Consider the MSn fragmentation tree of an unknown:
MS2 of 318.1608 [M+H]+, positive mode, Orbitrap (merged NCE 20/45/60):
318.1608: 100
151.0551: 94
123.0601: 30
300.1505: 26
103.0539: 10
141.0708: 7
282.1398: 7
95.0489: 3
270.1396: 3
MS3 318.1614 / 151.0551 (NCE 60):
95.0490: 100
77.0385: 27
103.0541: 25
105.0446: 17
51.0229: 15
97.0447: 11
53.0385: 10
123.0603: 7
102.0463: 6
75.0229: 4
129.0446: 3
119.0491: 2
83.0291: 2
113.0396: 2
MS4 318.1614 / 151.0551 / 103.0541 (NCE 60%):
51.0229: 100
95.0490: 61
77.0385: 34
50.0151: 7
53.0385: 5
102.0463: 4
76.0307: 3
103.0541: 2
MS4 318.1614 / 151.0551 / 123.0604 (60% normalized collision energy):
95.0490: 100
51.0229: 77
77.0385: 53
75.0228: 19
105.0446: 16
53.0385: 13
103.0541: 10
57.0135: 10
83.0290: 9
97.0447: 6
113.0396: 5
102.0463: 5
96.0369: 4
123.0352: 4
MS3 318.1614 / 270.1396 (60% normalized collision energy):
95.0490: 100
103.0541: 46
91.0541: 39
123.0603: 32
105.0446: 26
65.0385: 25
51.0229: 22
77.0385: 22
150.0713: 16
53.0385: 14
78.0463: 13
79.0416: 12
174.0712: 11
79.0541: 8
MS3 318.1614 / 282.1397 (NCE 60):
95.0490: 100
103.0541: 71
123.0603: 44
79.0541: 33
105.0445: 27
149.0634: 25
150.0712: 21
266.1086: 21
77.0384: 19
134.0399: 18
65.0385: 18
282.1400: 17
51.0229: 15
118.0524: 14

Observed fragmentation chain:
C17H21FN3O2+, minus C8H13N3O gives C9H8FO+, minus CHFO gives C8H7+
C17H21FN3O2+, minus C8H13N3O gives C9H8FO+, minus CO gives C8H8F+
C17H21FN3O2+, minus CH4O2 gives C16H17FN3+
C17H21FN3O2+, minus H4O2 gives C17H17FN3+
Formula	C17H20FN3O2
Smiles	Cc1cc(C(=O)Nc2cc(C3CCOCC3)[nH]n2)cc(C)c1F
